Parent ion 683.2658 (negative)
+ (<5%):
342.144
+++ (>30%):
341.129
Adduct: [2M-H]-
Formula: C14H22N4O4S
Instrument: Bruker timsTOF Pro 2
Collision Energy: 20 eV
Ccs: 245.7
